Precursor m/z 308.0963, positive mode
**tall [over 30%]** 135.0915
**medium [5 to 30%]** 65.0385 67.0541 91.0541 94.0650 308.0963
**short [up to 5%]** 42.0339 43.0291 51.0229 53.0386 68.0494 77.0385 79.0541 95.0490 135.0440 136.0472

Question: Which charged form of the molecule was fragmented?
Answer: [M+H]+
Question: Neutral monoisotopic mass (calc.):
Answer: 307.0888
Question: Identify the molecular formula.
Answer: C15H15ClFN3O
Question: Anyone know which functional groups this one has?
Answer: amide; benzene ring; pyrazole; aryl fluoride; aryl chloride
Question: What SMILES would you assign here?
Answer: Cn1nc(CNC(=O)c2c(F)cccc2Cl)cc1C1CC1
Question: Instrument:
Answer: Orbitrap ID-X, MSn scans merged into one pseudo-MS2
Question: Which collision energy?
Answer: NCE 20/30/40/60 merged
